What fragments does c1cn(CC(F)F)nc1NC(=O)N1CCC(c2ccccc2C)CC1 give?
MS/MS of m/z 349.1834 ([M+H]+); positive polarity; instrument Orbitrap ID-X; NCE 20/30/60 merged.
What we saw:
[176.1435, 100]
[174.0474, 55]
[349.1834, 48]
[84.0805, 38]
[56.0492, 21]
[154.0407, 16]
[105.0695, 8]
[55.0540, 7]
[131.0853, 4]
[202.1229, 4]
[67.0539, 3]
[160.1121, 3]
[42.0337, 2]
[159.1167, 2]
[117.0696, 2]
